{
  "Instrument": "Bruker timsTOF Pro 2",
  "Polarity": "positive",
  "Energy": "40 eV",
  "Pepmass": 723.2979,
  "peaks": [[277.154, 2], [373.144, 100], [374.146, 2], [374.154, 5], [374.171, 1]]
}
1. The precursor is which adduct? [2M+Na]+
2. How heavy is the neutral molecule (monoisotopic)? 350.1543
3. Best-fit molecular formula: C20H19FN4O
4. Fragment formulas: 373.144 C20H19FN4NaO+
